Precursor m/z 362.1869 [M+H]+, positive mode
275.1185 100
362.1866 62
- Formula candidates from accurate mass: C22H23N3O2 (+1.7 ppm), C10H27N5O9 (-3.5 ppm), C11H29ClFN7OS (-8.5 ppm), C27H23N (-9.5 ppm); 58 CHNOPSFCl formulas within 10 ppm
- Formula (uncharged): C22H23N3O2
- Formula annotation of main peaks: 275.1185 C18H15N2O+
- Number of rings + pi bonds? 13
- SMILES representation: c1nc2ccccc2cc1CNc1cc(C(=O)N2CCOCC2)ccc1C
- MS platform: Bruker timsTOF Pro 2
- Collision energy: 20 eV
- CCS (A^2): 184.7
